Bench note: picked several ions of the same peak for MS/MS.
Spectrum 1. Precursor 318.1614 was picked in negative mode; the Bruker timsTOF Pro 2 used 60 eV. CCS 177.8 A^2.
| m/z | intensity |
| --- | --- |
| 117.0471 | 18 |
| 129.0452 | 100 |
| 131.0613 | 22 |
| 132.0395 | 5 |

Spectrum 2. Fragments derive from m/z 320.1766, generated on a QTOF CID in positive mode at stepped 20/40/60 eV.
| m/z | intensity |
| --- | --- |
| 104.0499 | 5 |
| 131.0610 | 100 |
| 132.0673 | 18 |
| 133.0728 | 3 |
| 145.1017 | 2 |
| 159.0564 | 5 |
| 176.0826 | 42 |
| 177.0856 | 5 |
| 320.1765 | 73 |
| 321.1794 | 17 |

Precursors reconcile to 319.1687 from 318.1614 as [M-H]-; 319.1693 from 320.1766 as [M+H]+.
formula	C20H21N3O
fragments	from the [M+H]+ precursor, 176.0826 C9H10N3O+, 159.0564 C9H7N2O+, 131.0610 C8H7N2+
smiles	CC1(NC(=O)Cc2c[nH]c3ncccc23)CCCc2ccccc21
